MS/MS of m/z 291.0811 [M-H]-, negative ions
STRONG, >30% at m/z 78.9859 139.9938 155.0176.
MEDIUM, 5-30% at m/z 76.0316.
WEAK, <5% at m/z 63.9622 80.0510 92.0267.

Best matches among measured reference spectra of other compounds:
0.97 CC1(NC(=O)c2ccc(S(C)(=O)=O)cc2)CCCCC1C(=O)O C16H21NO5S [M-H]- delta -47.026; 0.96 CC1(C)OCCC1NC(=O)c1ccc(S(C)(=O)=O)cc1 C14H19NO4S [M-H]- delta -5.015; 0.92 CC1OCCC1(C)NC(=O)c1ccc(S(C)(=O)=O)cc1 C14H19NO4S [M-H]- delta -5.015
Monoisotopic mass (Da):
292.0882
Neutral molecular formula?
C14H16N2O3S
Top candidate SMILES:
Cn1cccc1CNC(=O)c1ccc(S(C)(=O)=O)cc1
Record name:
4-methanesulfonyl-N-[(1-methyl-1H-pyrrol-2-yl)methyl]benzamide
MS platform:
Bruker timsTOF Pro 2
Which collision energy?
40 eV
Collision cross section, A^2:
172.4
